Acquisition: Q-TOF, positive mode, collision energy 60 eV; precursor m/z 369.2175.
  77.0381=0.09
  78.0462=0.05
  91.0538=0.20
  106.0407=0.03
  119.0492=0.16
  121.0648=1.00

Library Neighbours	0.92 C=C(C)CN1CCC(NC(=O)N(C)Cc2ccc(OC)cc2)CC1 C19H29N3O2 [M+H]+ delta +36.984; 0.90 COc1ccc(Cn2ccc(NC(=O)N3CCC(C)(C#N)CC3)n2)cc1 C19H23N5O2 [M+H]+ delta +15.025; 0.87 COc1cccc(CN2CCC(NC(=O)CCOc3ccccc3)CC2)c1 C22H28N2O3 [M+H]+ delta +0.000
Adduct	[M+H]+
Candidate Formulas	C22H28N2O3 (+0.6 ppm), C17H31F3N2OS (-1.9 ppm), C18H34ClFO4 (-7.4 ppm), C18H32N4S2 (+9.2 ppm); 46 CHNOPSFCl formulas within 10 ppm
Formula	C22H28N2O3
Fragments	121.0648 C8H9O+; 119.0492 C8H7O+; 91.0538 C7H7+; 78.0462 C6H6+; 77.0381 C6H5+
Diagnostic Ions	121.0648 = methoxybenzyl, 91.0538 = benzyl/tropylium, 77.0381 = phenyl
Smiles	COc1ccc(CN(C)C(=O)C(NC(=O)c2cccc(C)c2)C(C)C)cc1
